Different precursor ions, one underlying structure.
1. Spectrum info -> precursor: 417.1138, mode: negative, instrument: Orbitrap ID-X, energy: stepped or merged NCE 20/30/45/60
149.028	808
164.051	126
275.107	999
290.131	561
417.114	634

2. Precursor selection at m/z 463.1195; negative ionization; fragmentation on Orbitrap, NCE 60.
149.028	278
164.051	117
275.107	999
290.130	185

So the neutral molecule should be 418.1211 from 417.1138 as [M-H]-; 418.1213 from 463.1195 as [M+HCOO]-.
Question: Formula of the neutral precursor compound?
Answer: C20H20ClFN4O3
Question: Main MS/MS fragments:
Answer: from the [M-H]- precursor, 290.131 C15H17FN3O2-, 164.051 C9H7FNO-
Question: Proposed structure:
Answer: COc1ccc(F)c2[nH]c(C(=O)NC3CCN(C(=O)c4cc(Cl)c[nH]4)CC3)cc12
